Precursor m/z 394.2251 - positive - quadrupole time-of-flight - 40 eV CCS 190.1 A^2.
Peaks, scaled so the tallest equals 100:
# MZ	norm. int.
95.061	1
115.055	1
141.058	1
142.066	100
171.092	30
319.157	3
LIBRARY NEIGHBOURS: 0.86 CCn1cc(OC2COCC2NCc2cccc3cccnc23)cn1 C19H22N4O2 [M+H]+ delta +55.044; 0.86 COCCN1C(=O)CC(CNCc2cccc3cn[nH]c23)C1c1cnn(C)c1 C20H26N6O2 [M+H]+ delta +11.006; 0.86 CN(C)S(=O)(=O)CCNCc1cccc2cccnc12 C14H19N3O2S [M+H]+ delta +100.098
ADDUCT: [M+H]+
FORMULA: C22H27N5O2
PRECURSOR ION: C22H28N5O2+
RDBE: 12
GROUPS: lactam; methoxy; secondary amine; benzene ring; pyridine; pyrazole
SMILES: COCCN1C(=O)CC(CNCc2cccc3cccnc23)C1c1cnn(C)c1
